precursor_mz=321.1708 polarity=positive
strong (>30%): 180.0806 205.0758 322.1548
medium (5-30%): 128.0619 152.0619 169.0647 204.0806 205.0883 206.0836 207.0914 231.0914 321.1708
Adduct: [M+H]+
Neutral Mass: 320.1637
Formula: C19H20N4O
Fragments: 231.0914 C16H11N2+; 207.0914 C14H11N2+; 206.0836 C14H10N2+; 205.0758 C14H9N2+; 204.0806 C15H10N+
Smiles: NC(=O)c1cccc2cn(-c3ccc(C4CCCNC4)cc3)nc12
Name: Niraparib
Instrument: Orbitrap ID-X, MSn scans merged into one pseudo-MS2
Collision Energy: merged NCE 20/40/60
